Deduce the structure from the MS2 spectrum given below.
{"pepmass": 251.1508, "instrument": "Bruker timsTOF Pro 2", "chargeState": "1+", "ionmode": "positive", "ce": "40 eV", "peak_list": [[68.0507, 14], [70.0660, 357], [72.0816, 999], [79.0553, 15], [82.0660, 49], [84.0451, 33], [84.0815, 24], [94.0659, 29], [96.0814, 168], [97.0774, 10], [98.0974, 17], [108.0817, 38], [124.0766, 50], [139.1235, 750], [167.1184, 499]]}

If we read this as [M+H]+, the neutral should be 251.1508 - 1.0073 = 250.1435 Da.
Tolerance 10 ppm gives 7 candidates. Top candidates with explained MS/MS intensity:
C12H18N4O2 +2.2 ppm, 100%
C9H19FN4O3 -2.4 ppm, 80%
C10H23N2O3P -4.4 ppm, 79%
C12H18N4O2 explains the most fragment signal, so it is taken as the formula (+2.2 ppm, 6 rings plus double bonds).
Main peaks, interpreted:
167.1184 C9H15N2O+, loss of C3H4N2O
139.1235 C8H15N2+, loss of C4H4N2O2
96.0814 C6H10N+, loss of C6H9N3O2
72.0816 C4H10N+, loss of C8H9N3O2
70.0660 C4H8N+, loss of C8H11N3O2; pyrrolinium (proline/pyrrolidine immonium)
Putative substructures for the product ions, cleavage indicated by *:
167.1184 *CN(C)C1CCN(CC=C)C1=O
72.0816 *CN(*)CC=C
70.0660 *CN(*)CC=C
So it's C=CCN1CCC(N(C)Cc2nnc(C)o2)C1=O, which fits C12H18N4O2.
Record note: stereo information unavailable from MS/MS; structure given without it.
